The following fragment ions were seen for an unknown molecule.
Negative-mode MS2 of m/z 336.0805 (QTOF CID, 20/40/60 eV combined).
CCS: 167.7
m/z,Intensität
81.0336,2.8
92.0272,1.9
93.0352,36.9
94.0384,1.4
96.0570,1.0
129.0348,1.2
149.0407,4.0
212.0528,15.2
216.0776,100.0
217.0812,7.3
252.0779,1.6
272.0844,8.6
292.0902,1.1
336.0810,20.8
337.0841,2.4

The [M-H]- assignment implies a neutral mass of 336.0805 + 1.0073 = 337.0878 Da.
86 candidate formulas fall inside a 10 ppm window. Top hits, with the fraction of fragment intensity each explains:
C10H19N5O4S2 -0.2 ppm, 98%
C7H15ClF3N7O3 +0.2 ppm, 99%
C15H13F2N3O4 +1.1 ppm, 99%
C8H19ClF2N5O3P -1.3 ppm, 99%
C9H14F2N7O3P +4.1 ppm, 99%
While C15H13F2N3O4 and C7H15ClF3N7O3 explain an equal share of the peaks, the assignment goes to C15H13F2N3O4 (+1.1 ppm, RDBE 10).
Annotated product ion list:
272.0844 C14H11FN3O2-, loss of CHFO2
216.0776 C11H10N3O2-, loss of C4H2F2O2
212.0528 C10H8F2NO2-, loss of C5H4N2O2
149.0407 C9H6FO-, loss of C6H6FN3O3
Each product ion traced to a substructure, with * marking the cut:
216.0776 *Cn1ccc(NC(=O)c2ccc(O*)cc2)n1
212.0528 *NC(=O)c1ccc(OC2CC2(F)F)cc1
Spectrum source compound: c1cc(NC(=O)c2ccc(OC3CC3(F)F)cc2)nn1CC(=O)O, C15H13F2N3O4.
